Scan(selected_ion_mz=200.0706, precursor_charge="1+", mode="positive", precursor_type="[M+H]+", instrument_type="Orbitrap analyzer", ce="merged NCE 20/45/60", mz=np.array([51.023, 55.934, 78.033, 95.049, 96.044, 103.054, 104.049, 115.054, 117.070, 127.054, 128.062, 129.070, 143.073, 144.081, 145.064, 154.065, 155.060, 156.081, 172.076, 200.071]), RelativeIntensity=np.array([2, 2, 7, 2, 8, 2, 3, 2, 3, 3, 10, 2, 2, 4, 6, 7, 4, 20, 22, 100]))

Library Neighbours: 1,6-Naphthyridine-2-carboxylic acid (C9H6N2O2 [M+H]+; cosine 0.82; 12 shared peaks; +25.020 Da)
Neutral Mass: 199.0633
Formula: C12H9NO2
Smiles: O=C(O)c1ccncc1-c1ccccc1
Name: 3-Phenylisonicotinic acid
